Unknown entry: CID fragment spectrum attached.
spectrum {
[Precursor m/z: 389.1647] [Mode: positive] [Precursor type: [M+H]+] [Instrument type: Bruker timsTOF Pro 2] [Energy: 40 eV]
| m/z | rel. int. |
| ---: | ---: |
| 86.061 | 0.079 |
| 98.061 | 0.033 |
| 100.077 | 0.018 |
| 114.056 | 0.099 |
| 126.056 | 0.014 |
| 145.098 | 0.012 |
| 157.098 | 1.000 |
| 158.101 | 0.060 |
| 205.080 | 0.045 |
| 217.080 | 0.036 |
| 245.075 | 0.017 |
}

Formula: C19H24N4O3S
Smiles: CNC(=O)C1CN(CC(=O)Nc2ncc(Cc3cccc(C)c3)s2)CCO1
